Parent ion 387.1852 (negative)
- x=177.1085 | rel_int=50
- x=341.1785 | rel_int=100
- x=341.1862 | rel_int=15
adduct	[M+HCOO]-
candidate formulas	C19H26N4S (-2.4 ppm), C19H23FN4O (+4.1 ppm), C12H31N4O3PS (+4.5 ppm), C14H23F5N4 (+7.9 ppm); 41 CHNOPSFCl formulas within 10 ppm
formula	C19H23FN4O
groups	amide; benzene ring; aryl fluoride
name	N-[(4-cyclopropyl-4H-1,2,4-triazol-3-yl)methyl]-1-(3-fluorophenyl)cyclohexane-1-carboxamide
smiles	C1CCCC(C(=O)NCc2nncn2C2CC2)(c2cccc(F)c2)C1
instrument	Bruker timsTOF Pro 2
collision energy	stepped 20/40 eV
ccs	186.5
